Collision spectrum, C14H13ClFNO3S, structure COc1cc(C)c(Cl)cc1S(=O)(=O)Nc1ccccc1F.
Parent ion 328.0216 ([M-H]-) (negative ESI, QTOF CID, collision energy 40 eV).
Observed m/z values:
88.019 3
89.027 21
90.035 4
109.033 60
110.041 100
143.007 4
152.989 5
155.998 5
172.995 4
187.971 5
193.053 6
212.051 20
213.059 4
228.022 24
229.029 39
232.033 5
248.028 99
292.992 31
311.990 16
328.018 21
CCS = 167.6
